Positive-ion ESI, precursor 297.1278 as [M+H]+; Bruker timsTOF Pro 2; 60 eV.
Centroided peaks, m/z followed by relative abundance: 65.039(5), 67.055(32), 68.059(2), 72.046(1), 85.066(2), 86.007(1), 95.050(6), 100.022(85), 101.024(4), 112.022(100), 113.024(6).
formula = C14H20N2O3S
smiles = CCN(CCc1nccs1)C(=O)C1CCC(C(=O)O)C1
